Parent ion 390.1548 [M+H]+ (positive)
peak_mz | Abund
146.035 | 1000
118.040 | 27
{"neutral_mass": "389.1463", "formula": "C19H18F3N5O", "fragments": "146.035 C7H4N3O+", "smiles": "O=C(c1cnn2cccnc12)N1CCN(Cc2cccc(C(F)(F)F)c2)CC1", "instrument": "Bruker timsTOF Pro 2", "collision_energy": "40 eV", "ccs": "192.7"}
